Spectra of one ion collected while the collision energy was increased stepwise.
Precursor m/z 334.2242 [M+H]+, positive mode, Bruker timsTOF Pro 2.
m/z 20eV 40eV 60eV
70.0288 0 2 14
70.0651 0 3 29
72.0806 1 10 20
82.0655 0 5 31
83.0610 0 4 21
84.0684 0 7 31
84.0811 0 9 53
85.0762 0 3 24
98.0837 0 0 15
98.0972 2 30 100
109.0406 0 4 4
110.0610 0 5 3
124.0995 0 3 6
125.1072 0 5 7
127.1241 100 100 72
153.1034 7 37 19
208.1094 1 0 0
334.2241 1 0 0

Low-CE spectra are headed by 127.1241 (C7H15N2+); high-CE spectra are headed by 98.0972 (C6H12N+).
Major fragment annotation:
153.1034 C8H13N2O+; 127.1241 C7H15N2+; 98.0972 C6H12N+; 98.0837 C5H10N2+; 85.0762 C4H9N2+; 84.0811 C5H10N+; 84.0684 C4H8N2+; 83.0610 C4H7N2+
Based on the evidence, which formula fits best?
C17H27N5O2
Structure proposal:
CC(C)C(NC(=O)N1CCN(C2CC2)CC1)c1nc(C2CC2)no1
